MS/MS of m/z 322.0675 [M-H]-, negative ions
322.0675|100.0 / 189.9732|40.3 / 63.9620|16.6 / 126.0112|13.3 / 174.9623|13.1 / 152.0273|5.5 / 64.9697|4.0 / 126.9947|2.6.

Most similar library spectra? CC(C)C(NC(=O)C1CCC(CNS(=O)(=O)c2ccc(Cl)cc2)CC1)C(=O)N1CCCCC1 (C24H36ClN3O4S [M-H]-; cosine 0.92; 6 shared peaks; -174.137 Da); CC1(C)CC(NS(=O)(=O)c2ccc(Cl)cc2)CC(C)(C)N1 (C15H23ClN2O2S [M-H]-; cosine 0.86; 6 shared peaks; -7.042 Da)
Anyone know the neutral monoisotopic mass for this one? 323.0747
Candidate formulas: C16H18ClNO2S (+0.3 ppm), C11H15F2N3O4S (-1.1 ppm), C25H9N (+4.0 ppm), C11H13ClF3N5O (-4.0 ppm); 36 CHNOPSFCl formulas within 5 ppm
Empirical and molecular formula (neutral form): C16H18ClNO2S
Note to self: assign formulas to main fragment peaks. 189.9732 C6H5ClNO2S-, 174.9623 C6H4ClO2S-, 64.9697 HO2S-, 63.9620 O2S-
Write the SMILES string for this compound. c1cc(Cl)ccc1S(=O)(=O)NC(C)CCc1ccccc1
Instrument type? Orbitrap ID-X
Which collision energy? merged NCE 20/45/60
